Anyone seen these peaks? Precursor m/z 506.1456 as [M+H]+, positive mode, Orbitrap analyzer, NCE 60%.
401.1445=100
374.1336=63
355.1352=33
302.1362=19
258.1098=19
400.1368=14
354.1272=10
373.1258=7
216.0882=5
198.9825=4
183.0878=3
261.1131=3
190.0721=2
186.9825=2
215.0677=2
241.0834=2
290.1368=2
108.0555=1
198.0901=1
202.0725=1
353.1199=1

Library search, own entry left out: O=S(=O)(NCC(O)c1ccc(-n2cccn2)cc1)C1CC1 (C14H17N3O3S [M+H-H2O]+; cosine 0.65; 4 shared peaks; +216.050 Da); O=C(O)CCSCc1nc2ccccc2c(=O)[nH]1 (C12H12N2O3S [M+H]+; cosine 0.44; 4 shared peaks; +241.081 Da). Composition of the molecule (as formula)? C26H21F2N5O2S. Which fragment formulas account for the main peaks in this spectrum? 400.1368 C23H16F2N5+; 373.1258 C22H15F2N4+. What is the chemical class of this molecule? Organoheterocyclic compounds > Benzimidazoles > Phenylbenzimidazoles. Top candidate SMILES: Cn1cc(-c2ccc3c(c2)ncn3-c2cc(NS(=O)(=O)C3CC3)cc(-c3ccc(F)cc3F)c2)cn1.
